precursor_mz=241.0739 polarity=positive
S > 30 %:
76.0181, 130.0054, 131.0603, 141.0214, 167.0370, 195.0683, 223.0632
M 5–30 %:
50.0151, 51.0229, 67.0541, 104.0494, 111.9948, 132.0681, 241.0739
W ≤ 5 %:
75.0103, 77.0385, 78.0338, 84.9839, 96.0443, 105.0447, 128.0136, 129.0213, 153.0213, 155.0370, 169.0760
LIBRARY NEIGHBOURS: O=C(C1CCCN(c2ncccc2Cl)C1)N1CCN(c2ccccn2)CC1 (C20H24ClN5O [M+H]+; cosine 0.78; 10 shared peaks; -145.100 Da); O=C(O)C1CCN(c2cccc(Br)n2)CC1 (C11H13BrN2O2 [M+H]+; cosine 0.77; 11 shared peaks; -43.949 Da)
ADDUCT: [M+H]+
FORMULA: C11H13ClN2O2
FRAGMENTS: 223.0632 C11H12ClN2O+, 195.0683 C10H12ClN2+, 167.0370 C8H8ClN2+, 141.0214 C6H6ClN2+, 131.0603 C8H7N2+, 111.9948 C5H3ClN+, 104.0494 C7H6N+, 76.0181 C5H2N+
NEUTRAL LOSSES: H2O (water) to 223.0632; CH2O2 (formic acid (or H2O + CO)) to 195.0683
GROUPS: carboxylic acid; pyridine; piperidine; aryl chloride
SMILES: O=C(O)C1CCCN(c2ncccc2Cl)C1
INSTRUMENT: Orbitrap ID-X, MSn scans merged into one pseudo-MS2
COLLISION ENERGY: merged NCE 20/30/40/60
